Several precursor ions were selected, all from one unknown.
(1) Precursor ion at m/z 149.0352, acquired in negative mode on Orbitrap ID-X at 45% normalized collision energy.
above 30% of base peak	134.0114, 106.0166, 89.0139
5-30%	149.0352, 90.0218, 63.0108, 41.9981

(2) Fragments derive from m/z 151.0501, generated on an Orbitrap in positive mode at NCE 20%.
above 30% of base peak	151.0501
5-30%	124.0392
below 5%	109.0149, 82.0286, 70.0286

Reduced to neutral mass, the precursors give 150.0425 from 149.0352 as [M-H]-, 150.0428 from 151.0501 as [M+H]+.
Anyone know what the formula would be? C7H6N2O2. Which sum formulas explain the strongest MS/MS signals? from the [M+H]+ precursor, 124.0392 C6H6NO2+. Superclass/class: Pyridines and derivatives. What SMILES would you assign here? COc1cc[nH]c(=O)c1C#N. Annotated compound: 3-Pyridinecarbonitrile, 1,2-dihydro-4-methoxy-2-oxo-.
